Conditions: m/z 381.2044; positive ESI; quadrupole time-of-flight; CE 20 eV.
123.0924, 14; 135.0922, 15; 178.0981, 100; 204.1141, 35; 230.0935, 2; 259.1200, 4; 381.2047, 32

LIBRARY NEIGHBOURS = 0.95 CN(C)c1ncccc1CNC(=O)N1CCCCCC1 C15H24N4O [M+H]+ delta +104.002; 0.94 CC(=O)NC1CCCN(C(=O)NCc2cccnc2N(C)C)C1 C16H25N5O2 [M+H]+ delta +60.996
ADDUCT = [M+H]+
CANDIDATE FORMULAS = C20H24N6O2 (+2.8 ppm), C20H32N2OS2 (+4.0 ppm), C14H29FN6O3S (-9.1 ppm); 63 CHNOPSFCl formulas within 10 ppm
FORMULA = C20H24N6O2
FRAGMENTS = 259.1200 C13H15N4O2+; 204.1141 C11H14N3O+; 178.0981 C9H12N3O+; 135.0922 C8H11N2+; 123.0924 C7H11N2+
SMILES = CN(C)c1ncccc1CNC(=O)N1CCN(c2nc3ccccc3o2)CC1
NAME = 4-(1,3-benzoxazol-2-yl)-N-{[2-(dimethylamino)pyridin-3-yl]methyl}piperazine-1-carboxamide
